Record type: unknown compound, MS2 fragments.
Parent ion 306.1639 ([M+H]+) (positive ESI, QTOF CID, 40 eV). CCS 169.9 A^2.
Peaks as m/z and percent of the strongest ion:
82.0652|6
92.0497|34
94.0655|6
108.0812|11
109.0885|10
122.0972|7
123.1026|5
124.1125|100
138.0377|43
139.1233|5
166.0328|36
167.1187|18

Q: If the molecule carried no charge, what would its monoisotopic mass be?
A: 305.1562
Q: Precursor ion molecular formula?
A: C16H24N3OS+
Q: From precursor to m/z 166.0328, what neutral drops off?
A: C8H16N2
Q: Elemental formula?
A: C16H23N3OS
Q: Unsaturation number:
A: 7
Q: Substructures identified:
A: amide; tertiary amine; thioether; pyridine; pyrrolidine
Q: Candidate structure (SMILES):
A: O=C(NC1CN(C2CC2)CC1C)c1ncccc1CSC
